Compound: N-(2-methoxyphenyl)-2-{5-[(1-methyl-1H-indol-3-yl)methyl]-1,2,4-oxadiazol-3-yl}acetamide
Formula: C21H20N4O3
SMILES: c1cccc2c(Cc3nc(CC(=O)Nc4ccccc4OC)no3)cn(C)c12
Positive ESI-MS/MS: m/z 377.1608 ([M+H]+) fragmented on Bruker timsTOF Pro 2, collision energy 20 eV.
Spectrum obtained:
Intense [30-100%]: 144.0812 [C10H10N+]; 377.1614 [C21H21N4O3+]
Moderate [5-30%]: 124.0763 [C7H10NO+]; 159.0925; 187.0872; 206.0932 [C10H12N3O2+]; 226.0976 [C13H12N3O+]; 228.1141 [C13H14N3O+]; 232.0722 [C11H10N3O3+]; 254.0931 [C14H12N3O2+]; 349.1671 [C20H21N4O2+]; 359.1510 [C21H19N4O2+]
Faint [0-5%]: 97.0402 [C4H5N2O+]; 150.0551 [C8H8NO2+]; 158.0967; 172.0763; 173.1082; 183.0926; 189.0663; 200.1189 [C12H14N3+]
Collision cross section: 187.8
